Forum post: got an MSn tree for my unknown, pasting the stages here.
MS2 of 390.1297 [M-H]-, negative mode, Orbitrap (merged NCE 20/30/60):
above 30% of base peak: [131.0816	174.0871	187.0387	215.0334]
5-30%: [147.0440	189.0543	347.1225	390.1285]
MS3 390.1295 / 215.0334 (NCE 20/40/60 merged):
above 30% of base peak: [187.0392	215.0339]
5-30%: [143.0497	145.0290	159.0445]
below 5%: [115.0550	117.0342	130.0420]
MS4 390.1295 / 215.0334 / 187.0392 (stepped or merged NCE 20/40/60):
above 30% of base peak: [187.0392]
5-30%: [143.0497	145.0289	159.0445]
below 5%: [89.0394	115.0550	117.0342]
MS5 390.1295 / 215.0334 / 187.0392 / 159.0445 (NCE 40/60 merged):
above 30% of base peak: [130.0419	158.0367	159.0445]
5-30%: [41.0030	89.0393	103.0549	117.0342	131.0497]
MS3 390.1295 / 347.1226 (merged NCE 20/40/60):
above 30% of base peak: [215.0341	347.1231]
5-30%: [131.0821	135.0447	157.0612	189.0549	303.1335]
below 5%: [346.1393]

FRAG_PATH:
C18H20N3O7-, minus CHNO gives C17H19N2O6-
From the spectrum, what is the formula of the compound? C18H21N3O7
Identified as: EiM07-20341
Tentative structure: Cc1c(CC(=O)NC(CCCNC(N)=O)C(=O)O)c(=O)oc2cc(O)ccc12
